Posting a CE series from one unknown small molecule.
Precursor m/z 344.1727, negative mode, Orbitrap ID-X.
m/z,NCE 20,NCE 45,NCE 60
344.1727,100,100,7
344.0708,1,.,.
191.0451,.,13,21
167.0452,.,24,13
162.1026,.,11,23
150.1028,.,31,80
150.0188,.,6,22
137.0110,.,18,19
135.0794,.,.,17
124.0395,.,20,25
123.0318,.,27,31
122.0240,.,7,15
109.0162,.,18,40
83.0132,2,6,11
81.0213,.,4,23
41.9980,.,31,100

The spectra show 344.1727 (C17H22N5O3-) as the strongest signal at low energy, with 41.9980 (CNO-) taking its place at high energy.
adduct: [M-H]-
formula: C17H23N5O3
smiles: CCc1nc(C2CCN(C(=O)c3ccc(OC)nc3OC)CC2)n[nH]1
name: 3-[4-(5-ETHYL-4H-1,2,4-TRIAZOL-3-YL)PIPERIDINE-1-CARBONYL]-2,6-DIMETHOXYPYRIDINE
